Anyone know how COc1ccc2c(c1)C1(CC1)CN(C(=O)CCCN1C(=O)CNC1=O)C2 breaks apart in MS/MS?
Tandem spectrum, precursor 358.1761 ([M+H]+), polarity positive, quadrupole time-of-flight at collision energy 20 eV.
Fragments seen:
```text
- 358.1767;100 C19H24N3O4+
- 190.1234;75 C12H16NO+
- 169.0613;24 C7H9N2O3+
- 173.0971;8 C12H13O+
- 141.0664;8 C6H9N2O2+
```
CCS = 188.6
